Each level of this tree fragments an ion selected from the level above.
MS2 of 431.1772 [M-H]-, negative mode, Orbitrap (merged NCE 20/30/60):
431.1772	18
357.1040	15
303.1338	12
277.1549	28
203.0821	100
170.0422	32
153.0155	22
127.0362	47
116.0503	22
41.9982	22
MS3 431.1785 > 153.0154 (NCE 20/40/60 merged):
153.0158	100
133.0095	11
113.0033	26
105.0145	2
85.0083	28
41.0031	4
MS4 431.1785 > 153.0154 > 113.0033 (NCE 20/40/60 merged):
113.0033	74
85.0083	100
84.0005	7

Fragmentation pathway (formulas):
C23H25F2N2O4- -(C15H22N2O3)-> C8H3F2O- -(F2H2)-> C8HO-
Q: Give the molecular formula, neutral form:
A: C23H26F2N2O4
Q: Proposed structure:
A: CC(NC(=O)Cc1cc(F)cc(F)c1)C(=O)NC(C(=O)OC(C)(C)C)c1ccccc1
Q: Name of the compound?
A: dapt
